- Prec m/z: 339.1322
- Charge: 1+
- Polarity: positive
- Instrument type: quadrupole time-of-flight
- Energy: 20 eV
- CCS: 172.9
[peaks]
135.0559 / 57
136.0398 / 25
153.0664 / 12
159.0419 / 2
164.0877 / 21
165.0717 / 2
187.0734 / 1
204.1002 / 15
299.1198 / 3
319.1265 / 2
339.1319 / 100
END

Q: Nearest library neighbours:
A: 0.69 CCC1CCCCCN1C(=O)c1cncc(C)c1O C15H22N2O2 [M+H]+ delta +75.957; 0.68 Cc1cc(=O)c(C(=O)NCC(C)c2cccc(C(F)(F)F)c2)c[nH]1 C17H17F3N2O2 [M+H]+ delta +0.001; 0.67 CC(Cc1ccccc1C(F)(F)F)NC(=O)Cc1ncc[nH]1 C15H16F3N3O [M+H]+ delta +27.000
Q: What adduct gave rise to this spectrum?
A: [M+H]+
Q: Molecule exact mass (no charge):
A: 338.1242
Q: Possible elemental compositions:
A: C12H15FN8O3 (-0.6 ppm), C17H17F3N2O2 (+2.1 ppm), C19H24ClFS (-6.5 ppm), C23H15FN2 (+8.9 ppm), C7H21F3N8S2 (-9.9 ppm); 72 CHNOPSFCl formulas within 10 ppm
Q: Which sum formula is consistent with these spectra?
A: C17H17F3N2O2
Q: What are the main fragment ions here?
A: 204.1002 C10H13F3N+; 153.0664 C7H9N2O2+; 136.0398 C7H6NO2+
Q: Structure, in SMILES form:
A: Cc1cc(=O)c(C(=O)NC(C)Cc2ccccc2C(F)(F)F)c[nH]1
